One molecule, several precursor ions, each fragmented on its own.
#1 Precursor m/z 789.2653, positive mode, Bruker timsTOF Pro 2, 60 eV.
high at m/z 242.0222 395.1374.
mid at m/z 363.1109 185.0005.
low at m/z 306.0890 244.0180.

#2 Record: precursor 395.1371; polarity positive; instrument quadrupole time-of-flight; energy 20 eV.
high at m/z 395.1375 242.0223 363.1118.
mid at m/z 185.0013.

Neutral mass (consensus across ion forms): 394.1290 from 789.2653 as [2M+H]+; 394.1298 from 395.1371 as [M+H]+
{"formula": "C19H23ClN2O5", "fragments": "from the [2M+H]+ precursor, 395.1374 C19H24ClN2O5+, 363.1109 C18H20ClN2O4+, 306.0890 C16H17ClNO3+, 242.0222 C10H9ClNO4+, 185.0005 C8H6ClO3+", "smiles": "COc1cc(C(=O)N2CC3CC4CC3C2C4OC)cc(Cl)c1OCC(N)=O"}
